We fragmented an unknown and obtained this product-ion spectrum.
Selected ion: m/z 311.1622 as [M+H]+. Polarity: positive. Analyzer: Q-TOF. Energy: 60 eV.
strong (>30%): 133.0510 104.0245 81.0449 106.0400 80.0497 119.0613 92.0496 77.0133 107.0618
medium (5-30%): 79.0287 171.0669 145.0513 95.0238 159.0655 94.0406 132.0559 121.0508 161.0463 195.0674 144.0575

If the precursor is [M+H]+, then M = 311.1622 - 1.0073 = 310.1549 Da.
Neutral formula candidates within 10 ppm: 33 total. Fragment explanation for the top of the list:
C13H19FN6O2 -1.4 ppm, 95%
C16H18N6O +2.3 ppm, 100%
C14H23N4O2P -3.0 ppm, 95%
C15H23ClN4O -3.6 ppm, 88%
C13H22N6OS -8.6 ppm, 95%
Record: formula C16H18N6O; mass accuracy +2.3 ppm; RDBE 11; chosen by fragment support.
Diagnostic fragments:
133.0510 C6H5N4+, loss of C10H14N2O
119.0613 C7H7N2+, loss of C9H12N4O
106.0400 C5H4N3+, loss of C11H15N3O
104.0245 C5H2N3+, loss of C11H17N3O
81.0449 C4H5N2+, loss of C12H14N4O
Thus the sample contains 6-{[(2R,3S)-2-[1-(cyclopropylmethyl)-1H-pyrazol-4-yl]oxolan-3-yl]amino}pyrazine-2-carbonitrile (C16H18N6O), drawn as N#Cc1cncc(NC2CCOC2c2cnn(CC3CC3)c2)n1.
